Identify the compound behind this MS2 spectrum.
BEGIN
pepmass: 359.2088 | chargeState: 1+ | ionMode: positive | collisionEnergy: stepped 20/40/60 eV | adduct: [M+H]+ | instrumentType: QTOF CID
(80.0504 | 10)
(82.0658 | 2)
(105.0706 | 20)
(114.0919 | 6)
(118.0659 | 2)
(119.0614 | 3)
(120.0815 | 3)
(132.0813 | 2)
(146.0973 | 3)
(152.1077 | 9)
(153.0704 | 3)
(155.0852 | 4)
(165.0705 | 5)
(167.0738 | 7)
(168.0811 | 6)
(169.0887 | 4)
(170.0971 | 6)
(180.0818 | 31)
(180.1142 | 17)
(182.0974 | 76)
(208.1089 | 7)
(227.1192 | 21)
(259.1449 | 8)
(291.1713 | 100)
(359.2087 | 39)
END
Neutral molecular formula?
C19H26N4O3
Structure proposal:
COCc1ccccc1CNC(=O)CN1CC(OC)CC1c1ncc[nH]1
